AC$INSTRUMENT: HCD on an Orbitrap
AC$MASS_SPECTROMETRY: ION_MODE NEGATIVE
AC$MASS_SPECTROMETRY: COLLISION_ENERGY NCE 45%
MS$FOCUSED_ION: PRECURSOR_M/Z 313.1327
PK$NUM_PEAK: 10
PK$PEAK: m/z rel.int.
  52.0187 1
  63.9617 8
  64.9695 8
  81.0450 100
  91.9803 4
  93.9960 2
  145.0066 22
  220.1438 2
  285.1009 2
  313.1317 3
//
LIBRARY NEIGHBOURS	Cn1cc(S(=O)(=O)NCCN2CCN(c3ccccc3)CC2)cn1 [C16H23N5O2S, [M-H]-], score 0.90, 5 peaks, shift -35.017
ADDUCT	[M-H]-
NEUTRAL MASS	314.1413
CANDIDATE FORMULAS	C12H26O7S (+0.2 ppm), C14H15FN8 (-1.3 ppm), C10H24Cl2N6O (+3.5 ppm), C13H22N4O3S (-4.1 ppm); 20 CHNOPSFCl formulas within 5 ppm
FORMULA	C13H22N4O3S
PRECURSOR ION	C13H21N4O3S-
SMILES	Cn1cc(S(=O)(=O)NCC2(N3CCOCC3)CCC2)cn1
